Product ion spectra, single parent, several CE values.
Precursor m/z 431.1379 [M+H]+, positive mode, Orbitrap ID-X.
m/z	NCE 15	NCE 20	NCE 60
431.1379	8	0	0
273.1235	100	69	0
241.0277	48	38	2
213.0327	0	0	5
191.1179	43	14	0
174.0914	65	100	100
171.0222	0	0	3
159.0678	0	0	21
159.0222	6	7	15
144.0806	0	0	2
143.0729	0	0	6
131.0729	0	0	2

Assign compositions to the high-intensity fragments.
241.0277 C9H9N2O4S+, 191.1179 C11H15N2O+, 174.0914 C11H12NO+, 159.0678 C10H9NO+
Best-fit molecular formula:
C20H22N4O5S
SMILES:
C(CC(=O)Nc1nc(C)c(C(=O)NCCc2c[nH]c3ccc(OC)cc23)s1)C(=O)O
Identify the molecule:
EiM08-26631
